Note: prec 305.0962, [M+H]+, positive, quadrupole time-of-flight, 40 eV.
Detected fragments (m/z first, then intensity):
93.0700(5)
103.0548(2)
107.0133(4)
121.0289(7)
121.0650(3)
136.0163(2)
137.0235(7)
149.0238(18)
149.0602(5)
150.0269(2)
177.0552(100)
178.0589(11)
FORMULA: C15H16N2O3S
SMILES: Cc1csc(CNC(=O)c2ccc3c(c2)OCCCO3)n1
